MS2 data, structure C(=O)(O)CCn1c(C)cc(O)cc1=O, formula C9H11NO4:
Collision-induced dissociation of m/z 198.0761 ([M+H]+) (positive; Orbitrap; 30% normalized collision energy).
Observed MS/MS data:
strong (>30%): 126.0547 [C6H8NO2+]
medium (5-30%): 55.0176 [C3H3O+] 73.0281 [C3H5O2+] 180.0656 [C9H10NO3+]
